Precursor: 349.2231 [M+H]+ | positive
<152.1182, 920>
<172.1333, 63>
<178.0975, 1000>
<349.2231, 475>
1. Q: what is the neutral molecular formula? C18H28N4O3
2. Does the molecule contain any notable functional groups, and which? carboxylic acid, urea, pyridine
3. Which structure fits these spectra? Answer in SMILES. C1(C)(C)C(C(=O)O)CC1C(C)NC(=O)Nc1ccc(C)nc1N(C)C
4. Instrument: Orbitrap ID-X
5. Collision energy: NCE 20
